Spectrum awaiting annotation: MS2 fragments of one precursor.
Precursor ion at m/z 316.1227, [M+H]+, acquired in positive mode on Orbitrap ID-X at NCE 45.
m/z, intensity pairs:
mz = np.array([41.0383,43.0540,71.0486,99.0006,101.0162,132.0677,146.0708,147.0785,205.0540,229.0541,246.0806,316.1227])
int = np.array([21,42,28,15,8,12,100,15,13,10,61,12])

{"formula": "C15H17N5OS", "smiles": "Cc1cc(-c2nn3c(C)nnc3s2)ccc1NC(=O)C(C)C"}
